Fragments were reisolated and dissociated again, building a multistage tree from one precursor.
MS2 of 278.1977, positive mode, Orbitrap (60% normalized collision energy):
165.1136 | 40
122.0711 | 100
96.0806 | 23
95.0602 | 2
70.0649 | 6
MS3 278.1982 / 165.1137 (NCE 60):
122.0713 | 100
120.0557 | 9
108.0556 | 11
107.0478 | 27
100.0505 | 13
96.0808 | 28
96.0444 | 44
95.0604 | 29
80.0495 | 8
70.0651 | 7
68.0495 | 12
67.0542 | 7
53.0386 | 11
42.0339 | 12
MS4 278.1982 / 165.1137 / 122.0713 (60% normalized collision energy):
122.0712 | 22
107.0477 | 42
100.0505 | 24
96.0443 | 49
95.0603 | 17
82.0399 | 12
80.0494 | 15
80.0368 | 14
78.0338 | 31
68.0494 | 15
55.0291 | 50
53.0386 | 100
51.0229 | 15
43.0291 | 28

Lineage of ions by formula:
C14H24N5O+, minus C6H11NO gives C8H13N4+, minus C2H5N gives C6H8N3+
{"adduct": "[M+H]+", "formula": "C14H23N5O", "smiles": "O=C(CN1CCC(c2ncn[nH]2)CC1)N1CCCCC1", "name": "1-(piperidin-1-yl)-2-[4-(4H-1,2,4-triazol-3-yl)piperidin-1-yl]ethan-1-one"}
